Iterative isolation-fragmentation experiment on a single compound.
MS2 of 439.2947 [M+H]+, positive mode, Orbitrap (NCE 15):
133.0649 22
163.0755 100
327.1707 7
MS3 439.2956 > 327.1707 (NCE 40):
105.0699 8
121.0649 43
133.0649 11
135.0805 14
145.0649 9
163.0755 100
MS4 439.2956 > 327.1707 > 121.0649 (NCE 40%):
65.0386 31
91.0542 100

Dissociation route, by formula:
C27H39N2O3+ -(C8H16)-> C19H23N2O3+ -(C11H14N2O2)-> C8H9O+
{"formula": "C27H38N2O3", "class": "Benzene and substituted derivatives / Benzoic acids and derivatives", "smiles": "CCCC(N(NC(=O)c1cccc(OC)c1CC)C(=O)c1cc(C)cc(C)c1)C(C)(C)C", "name": "Veledimex"}
